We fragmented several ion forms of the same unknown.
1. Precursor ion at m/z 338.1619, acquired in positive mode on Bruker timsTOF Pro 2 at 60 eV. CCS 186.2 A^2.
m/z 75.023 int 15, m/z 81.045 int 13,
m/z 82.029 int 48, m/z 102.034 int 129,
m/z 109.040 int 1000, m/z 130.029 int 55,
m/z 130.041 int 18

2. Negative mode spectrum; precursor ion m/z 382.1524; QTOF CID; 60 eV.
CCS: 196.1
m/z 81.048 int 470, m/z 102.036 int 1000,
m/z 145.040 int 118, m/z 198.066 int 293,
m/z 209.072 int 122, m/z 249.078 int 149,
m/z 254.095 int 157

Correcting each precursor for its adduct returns 337.1546 from 338.1619 as [M+H]+; 337.1542 from 382.1524 as [M+HCOO]-.
FORMULA	C18H19N5O2
FRAGMENTS	from the [M+HCOO]- precursor, 254.095 C14H12N3O2-; 209.072 C13H9N2O-; 198.066 C11H8N3O-; 102.036 C7H4N-; 81.048 C4H5N2-
SMILES	Cn1cc(C(=O)NC2CCN(C(=O)c3ccc(C#N)cc3)CC2)cn1
